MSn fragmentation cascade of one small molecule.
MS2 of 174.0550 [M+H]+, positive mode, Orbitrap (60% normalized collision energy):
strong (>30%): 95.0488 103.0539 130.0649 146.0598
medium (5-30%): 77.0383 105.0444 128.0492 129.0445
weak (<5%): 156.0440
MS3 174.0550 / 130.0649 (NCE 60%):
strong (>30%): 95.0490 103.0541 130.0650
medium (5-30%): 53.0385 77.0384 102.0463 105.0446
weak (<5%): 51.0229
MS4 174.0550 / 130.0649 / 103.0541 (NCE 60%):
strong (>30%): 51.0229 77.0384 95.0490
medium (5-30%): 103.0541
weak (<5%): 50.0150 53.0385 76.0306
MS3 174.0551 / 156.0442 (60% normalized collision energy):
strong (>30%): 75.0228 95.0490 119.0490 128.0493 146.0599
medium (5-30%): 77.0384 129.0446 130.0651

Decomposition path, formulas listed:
C10H8NO2+, minus CO2 gives C9H8N+, minus CHN gives C8H7+
C10H8NO2+, minus H2O gives C10H6NO+
formula	C10H7NO2
smiles	O=C(O)c1cncc2ccccc12
name	Isoquinoline-4-carboxylic acid
